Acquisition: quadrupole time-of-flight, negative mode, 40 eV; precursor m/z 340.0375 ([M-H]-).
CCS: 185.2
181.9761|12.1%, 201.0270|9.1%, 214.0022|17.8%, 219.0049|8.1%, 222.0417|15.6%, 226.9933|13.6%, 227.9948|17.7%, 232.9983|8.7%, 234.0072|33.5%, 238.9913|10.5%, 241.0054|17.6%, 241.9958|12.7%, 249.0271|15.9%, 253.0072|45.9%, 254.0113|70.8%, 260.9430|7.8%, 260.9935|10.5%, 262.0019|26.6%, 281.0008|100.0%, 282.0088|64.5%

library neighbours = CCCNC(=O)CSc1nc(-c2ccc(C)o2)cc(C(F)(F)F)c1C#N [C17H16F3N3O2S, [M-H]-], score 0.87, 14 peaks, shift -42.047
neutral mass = 341.0446
formula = C14H10F3N3O2S
fragments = 281.0008 C12H4F3N2OS-, 253.0072 C13H5N2O2S-, 234.0072 C11H4F2N2S-
smiles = Cc1ccc(-c2cc(C(F)(F)F)c(C#N)c(SCC(N)=O)n2)o1
